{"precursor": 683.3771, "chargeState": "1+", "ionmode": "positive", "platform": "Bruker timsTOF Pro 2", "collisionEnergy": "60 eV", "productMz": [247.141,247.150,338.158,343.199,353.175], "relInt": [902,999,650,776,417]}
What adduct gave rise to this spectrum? [2M+H]+. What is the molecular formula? C18H23N5O2.
